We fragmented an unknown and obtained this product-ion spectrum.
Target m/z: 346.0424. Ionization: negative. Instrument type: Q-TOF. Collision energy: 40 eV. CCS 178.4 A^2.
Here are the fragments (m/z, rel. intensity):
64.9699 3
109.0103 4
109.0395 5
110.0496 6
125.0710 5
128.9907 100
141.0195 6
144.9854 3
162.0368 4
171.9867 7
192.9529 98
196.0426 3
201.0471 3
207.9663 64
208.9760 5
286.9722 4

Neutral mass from [M-H]-: 346.0424 + 1.0073 = 347.0497 Da.
At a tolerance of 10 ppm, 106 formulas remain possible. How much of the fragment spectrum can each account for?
C8H16Cl2FN7OS -0.4 ppm, 97%
C12H15FN3O4PS -2.3 ppm, 99%
C13H15ClFN3O3S -2.9 ppm, 100%
Tie-break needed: C13H15ClFN3O3S = C12H15FN3O4PS on fragment coverage. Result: C13H15ClFN3O3S (-2.9 ppm, RDBE 7).
The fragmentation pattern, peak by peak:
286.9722 C10H5ClFN2O3S-, loss of C3H9N
192.9529 C6H3ClFO2S-, loss of C7H11N3O
128.9907 C6H3ClF-, loss of C7H11N3O3S
125.0710 C6H9N2O-, loss of C7H5ClFNO2S
109.0395 C5H5N2O-, loss of C8H9ClFNO2S
What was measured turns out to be CN(C)Cc1nc(CNS(=O)(=O)c2ccc(F)cc2Cl)co1, i.e. C13H15ClFN3O3S.
